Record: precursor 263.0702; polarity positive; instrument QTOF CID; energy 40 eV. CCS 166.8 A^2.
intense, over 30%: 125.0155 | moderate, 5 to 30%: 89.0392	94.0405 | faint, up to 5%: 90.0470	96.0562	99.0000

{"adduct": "[M+H]+", "diagnostic_ions": "125.0155 = chlorobenzyl", "formula": "C12H11ClN4O", "groups": "amide; aniline nitrogen; benzene ring; aryl chloride", "smiles": "C(=O)(NCc1cccc(Cl)c1)c1nccnc1N"}
